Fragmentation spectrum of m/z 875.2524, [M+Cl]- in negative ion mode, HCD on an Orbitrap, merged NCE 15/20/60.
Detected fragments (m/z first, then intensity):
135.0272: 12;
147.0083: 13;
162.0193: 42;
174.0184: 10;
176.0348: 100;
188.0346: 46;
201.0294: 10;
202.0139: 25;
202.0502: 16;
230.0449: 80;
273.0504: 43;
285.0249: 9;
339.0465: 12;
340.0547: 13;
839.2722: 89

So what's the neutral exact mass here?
840.2820
Which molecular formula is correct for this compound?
C42H45ClN8O7S
Which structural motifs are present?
amide, imide, benzene ring, thiophene, aryl chloride, long alkyl chain
Molecular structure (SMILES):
C(CCCCCNC(=O)CC1N=C(c2ccc(Cl)cc2)c2c(sc(C)c2C)-n2c(C)nnc21)CCNC(=O)COc1cccc2c1C(=O)N(C1CCC(=O)NC1=O)C2=O
What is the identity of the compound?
dBET6
